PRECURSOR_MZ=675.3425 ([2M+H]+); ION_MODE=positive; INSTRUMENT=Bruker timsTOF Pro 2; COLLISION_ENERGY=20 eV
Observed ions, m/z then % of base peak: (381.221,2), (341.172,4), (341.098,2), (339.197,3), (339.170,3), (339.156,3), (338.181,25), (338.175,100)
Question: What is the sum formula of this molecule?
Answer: C21H23NO3
